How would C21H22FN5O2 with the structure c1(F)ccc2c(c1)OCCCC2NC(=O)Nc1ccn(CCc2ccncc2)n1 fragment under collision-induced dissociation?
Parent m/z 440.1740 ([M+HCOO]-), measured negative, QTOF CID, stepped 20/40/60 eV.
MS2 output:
# peak_mz|Int.|annotation
82.041|41|C3H4N3-
108.020|20|C4H2N3O-
111.025|17|C6H4FO-
187.098|3|
206.062|24|C11H9FNO2-
289.112|32|C14H14FN4O2-
394.169|100|C21H21FN5O2-
